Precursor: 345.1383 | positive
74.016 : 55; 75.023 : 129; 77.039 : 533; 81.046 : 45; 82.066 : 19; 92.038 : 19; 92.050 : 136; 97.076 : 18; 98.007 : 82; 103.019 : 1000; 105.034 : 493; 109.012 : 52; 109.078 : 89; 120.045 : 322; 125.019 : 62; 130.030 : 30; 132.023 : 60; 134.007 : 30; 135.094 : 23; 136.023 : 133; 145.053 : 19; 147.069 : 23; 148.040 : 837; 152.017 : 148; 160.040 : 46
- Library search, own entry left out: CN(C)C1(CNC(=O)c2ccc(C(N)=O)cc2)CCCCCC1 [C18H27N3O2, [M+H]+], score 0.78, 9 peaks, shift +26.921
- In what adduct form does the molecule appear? [M+H]+
- Which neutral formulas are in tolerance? C11H19F3N4O5 (+0.8 ppm), C17H20N4O2S (+0.9 ppm), C11H22F2N4O4S (-5.7 ppm), C19H18F2N2O2 (-7.6 ppm); 72 CHNOPSFCl formulas within 10 ppm
- Best-fit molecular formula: C17H20N4O2S
- RDBE: 10
- Elucidated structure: CCn1cc(C2CSCCN2C(=O)c2ccc(C(N)=O)cc2)cn1
- MS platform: Bruker timsTOF Pro 2
- Energy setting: 60 eV
- Collision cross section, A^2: 188.5
